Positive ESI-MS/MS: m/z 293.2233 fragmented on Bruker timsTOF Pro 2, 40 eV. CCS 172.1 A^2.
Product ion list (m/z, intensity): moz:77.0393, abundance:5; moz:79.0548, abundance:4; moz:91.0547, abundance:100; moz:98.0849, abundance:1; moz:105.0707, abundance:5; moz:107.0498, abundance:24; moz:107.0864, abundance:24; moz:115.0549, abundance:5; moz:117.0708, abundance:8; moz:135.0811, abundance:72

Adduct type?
[M+H]+
Proposed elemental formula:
C17H28N2O2
Enter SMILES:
CCOc1ccccc1CN1CCN(CCCO)C(C)C1
